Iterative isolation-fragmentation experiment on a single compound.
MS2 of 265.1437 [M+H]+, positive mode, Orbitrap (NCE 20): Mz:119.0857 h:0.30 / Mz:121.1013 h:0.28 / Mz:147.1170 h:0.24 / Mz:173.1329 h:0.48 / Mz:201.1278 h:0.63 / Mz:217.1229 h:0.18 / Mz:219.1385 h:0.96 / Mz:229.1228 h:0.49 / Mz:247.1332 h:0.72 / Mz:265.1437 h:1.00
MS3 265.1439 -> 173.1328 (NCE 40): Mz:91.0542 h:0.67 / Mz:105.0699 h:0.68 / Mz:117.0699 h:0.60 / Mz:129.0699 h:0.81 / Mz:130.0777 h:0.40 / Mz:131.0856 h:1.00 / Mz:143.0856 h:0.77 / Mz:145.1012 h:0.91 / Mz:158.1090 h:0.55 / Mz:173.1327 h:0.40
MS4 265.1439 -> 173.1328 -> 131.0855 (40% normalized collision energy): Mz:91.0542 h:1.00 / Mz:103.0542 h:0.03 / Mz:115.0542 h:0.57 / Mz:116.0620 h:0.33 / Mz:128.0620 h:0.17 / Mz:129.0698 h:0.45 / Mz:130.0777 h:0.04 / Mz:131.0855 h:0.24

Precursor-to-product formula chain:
C15H21O4+ -(C2H4O4)-> C13H17+ -(C3H6)-> C10H11+
MolecularFormula: C15H20O4
Chemical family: Terpene lactones
Which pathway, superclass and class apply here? Terpenoids / Sesquiterpenoids / Secogermacrane sesquiterpenoids
Structure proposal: C=C1C(=O)OCC1CC=C(C)CC1CC(C)C(=O)O1
Record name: (4R)-3-methylidene-4-[(E)-3-methyl-4-(4-methyl-5-oxooxolan-2-yl)but-2-enyl]oxolan-2-one
